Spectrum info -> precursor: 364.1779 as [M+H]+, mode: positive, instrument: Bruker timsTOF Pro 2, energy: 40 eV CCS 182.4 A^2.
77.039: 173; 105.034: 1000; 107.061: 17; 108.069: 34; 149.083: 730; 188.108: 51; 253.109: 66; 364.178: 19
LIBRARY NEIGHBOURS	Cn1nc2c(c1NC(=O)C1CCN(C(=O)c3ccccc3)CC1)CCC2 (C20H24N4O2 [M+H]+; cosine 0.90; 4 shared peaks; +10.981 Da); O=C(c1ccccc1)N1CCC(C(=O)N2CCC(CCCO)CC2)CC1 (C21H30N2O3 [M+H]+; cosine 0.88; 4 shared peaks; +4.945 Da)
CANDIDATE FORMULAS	C17H30FNO2S2 (+1.2 ppm), C20H21N5O2 (+3.0 ppm), C14H23F2N5O4 (-3.3 ppm); 54 CHNOPSFCl formulas within 10 ppm
FORMULA	C20H21N5O2
FRAGMENTS	188.108 C12H14NO+; 149.083 C7H9N4+; 108.069 C6H8N2+; 105.034 C7H5O+; 77.039 C6H5+
DIAGNOSTIC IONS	105.034 = benzoyl, 77.039 = phenyl
SMILES	O=C(c1ccccc1)N1CCC(C(=O)Nc2nnc3cc(C)ccn23)CC1
